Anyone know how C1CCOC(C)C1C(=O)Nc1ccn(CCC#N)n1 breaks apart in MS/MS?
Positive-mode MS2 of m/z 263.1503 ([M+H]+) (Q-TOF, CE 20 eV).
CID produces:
71.049|0.03 "C4H7O+"
81.070|0.06 "C6H9+"
84.056|0.08 "C3H6N3+"
99.081|1.00 "C6H11O+"
109.065|0.03 "C7H9O+"
110.035|0.04 "C4H4N3O+"
127.076|0.48 "C7H11O2+"
137.082|0.77 "C6H9N4+"
163.061|0.04 "C7H7N4O+"
163.098|0.06 "C8H11N4+"
201.114|0.21 "C11H13N4+"
207.076|0.02
219.124|0.04 "C11H15N4O+"
245.140|0.24 "C13H17N4O+"
263.151|0.42 "C13H19N4O2+"
Collision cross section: 161.5
